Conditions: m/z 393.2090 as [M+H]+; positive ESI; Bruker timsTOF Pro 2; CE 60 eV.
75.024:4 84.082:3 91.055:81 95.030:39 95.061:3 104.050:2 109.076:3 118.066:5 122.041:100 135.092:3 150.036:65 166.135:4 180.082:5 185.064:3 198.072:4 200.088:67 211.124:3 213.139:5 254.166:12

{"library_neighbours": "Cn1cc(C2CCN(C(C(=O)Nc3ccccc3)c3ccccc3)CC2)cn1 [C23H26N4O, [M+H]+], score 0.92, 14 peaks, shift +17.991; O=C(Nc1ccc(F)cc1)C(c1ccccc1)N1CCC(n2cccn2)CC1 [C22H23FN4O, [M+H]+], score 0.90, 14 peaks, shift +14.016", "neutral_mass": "392.2012", "formula": "C23H25FN4O", "precursor_ion": "C23H26FN4O+", "diagnostic_ions": "84.082 = tetrahydropyridinium (piperidine type)", "name": "N-(4-fluorophenyl)-2-[4-(1-methyl-1H-pyrazol-5-yl)piperidin-1-yl]-2-phenylacetamide", "smiles": "Cn1nccc1C1CCN(C(C(=O)Nc2ccc(F)cc2)c2ccccc2)CC1"}
